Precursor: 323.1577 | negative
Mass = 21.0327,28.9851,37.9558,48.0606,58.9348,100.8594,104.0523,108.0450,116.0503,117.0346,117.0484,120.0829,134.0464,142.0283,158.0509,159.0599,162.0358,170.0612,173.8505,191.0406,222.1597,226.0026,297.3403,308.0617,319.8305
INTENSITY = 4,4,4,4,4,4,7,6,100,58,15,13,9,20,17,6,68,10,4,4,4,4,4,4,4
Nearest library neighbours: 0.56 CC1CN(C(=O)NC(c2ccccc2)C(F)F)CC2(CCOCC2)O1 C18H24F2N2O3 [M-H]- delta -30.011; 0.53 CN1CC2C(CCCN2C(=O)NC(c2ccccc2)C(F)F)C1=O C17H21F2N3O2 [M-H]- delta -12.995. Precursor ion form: [M-H]-. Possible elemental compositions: C17H22F2N2O2 (+0.1 ppm), C10H22F2N8S (-2.0 ppm), C19H26ClFO (-2.0 ppm), C23H20N2 (+7.2 ppm), C15H24N4O2S (+9.2 ppm); 31 CHNOPSFCl formulas within 10 ppm. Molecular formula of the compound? C17H22F2N2O2. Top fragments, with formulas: 162.0358 C9H5FNO-, 158.0509 C6H7FN2O2-, 142.0283 C9H4NO-, 117.0346 C8H5O-, 116.0503 C8H6N-. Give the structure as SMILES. O=C(NC(c1ccccc1)C(F)F)N1CCC(O)CC12CCC2. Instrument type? Bruker timsTOF Pro 2. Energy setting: 60 eV. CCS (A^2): 174.3.
